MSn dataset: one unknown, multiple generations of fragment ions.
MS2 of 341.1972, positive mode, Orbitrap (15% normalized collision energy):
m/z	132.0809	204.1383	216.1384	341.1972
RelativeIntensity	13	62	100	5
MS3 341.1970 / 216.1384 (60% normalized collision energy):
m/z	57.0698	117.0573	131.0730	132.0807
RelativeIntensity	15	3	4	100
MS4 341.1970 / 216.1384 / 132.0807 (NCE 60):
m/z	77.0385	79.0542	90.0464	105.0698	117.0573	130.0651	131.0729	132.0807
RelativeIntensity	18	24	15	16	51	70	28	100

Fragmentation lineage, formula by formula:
C19H25N4O2+, minus C5H7N3O gives C14H18NO+, minus C5H8O gives C9H10N+
adduct	[M+H]+
formula	C19H24N4O2
smiles	CC(C)CC(=O)N1CCc2cc(CNC(=O)c3ccnn3C)ccc21
name	1-METHYL-N-{[1-(3-METHYLBUTANOYL)-2,3-DIHYDRO-1H-INDOL-5-YL]METHYL}-1H-PYRAZOLE-5-CARBOXAMIDE
